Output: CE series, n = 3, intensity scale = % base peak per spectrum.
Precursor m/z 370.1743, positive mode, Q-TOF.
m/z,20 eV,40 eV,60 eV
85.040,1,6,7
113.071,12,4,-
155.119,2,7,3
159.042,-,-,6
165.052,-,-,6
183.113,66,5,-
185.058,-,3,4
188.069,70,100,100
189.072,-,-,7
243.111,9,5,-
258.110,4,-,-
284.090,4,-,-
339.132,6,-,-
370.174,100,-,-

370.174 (C18H23F3N3O2+) dominates at low energy and 188.069 (C9H9F3N+) at high energy.
adduct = [M+H]+
formula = C18H22F3N3O2
smiles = CN1C(=O)CCC(C(=O)N2CCC(N)C2)C1c1ccc(C(F)(F)F)cc1
